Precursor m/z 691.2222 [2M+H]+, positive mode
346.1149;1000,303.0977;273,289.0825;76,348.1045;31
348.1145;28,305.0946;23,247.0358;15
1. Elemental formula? C13H17F2N5O2S
2. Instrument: Bruker timsTOF Pro 2
3. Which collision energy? 40 eV
4. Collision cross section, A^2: 241.9
